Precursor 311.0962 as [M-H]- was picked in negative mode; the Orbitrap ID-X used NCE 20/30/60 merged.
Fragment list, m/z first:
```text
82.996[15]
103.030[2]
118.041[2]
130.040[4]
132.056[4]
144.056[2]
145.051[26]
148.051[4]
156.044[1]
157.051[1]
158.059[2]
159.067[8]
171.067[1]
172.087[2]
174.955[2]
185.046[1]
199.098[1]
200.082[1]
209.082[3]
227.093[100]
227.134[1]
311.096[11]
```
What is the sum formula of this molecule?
C16H16N4OS
Structure, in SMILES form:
OC(CNc1ncnc2ncccc12)(c1cccs1)C1CC1
